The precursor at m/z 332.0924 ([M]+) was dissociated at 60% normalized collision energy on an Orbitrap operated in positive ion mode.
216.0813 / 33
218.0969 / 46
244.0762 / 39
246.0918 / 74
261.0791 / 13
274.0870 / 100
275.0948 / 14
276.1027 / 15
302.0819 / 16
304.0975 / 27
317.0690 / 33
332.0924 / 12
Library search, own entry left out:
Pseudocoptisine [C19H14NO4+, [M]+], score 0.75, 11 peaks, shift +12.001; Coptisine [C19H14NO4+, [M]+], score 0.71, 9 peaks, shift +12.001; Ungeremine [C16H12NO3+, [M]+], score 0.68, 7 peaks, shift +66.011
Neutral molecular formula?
C20H14NO4+
Annotated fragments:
274.0870 C18H12NO2+, 246.0918 C17H12NO+, 244.0762 C17H10NO+
State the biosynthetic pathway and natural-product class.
Alkaloids; Tyrosine alkaloids
Putative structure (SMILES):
C[n+]1cc2c3c(ccc2c2ccc4cc5c(cc4c21)OCO5)OCO3
Name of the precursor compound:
Sanguinarine
Which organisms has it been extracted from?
Chelidonium majus, Sanguinaria canadensis, Papaver somniferum, Eschscholzia californica and others
